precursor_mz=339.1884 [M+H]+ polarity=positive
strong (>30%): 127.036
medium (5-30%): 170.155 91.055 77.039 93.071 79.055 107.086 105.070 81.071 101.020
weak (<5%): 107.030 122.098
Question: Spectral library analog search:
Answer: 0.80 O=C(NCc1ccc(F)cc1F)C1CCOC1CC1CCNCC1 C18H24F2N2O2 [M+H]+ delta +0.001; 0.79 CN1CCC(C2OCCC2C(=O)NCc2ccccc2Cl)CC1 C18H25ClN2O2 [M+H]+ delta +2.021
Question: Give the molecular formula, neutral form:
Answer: C18H24F2N2O2
Question: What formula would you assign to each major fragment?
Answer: 170.155 C10H20NO+, 127.036 C7H5F2+, 107.030 C7H4F+, 105.070 C8H9+, 81.071 C6H9+, 79.055 C6H7+
Question: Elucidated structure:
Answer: C1CC(O)CCC12CCN(C(=O)NCc1cc(F)ccc1F)CC2
Question: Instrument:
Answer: Bruker timsTOF Pro 2
Question: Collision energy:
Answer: 60 eV
Question: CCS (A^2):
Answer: 184.5
